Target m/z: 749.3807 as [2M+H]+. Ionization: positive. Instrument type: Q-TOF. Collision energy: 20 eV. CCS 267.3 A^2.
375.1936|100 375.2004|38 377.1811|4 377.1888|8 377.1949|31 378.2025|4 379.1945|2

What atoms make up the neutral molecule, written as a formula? C20H27ClN4O.
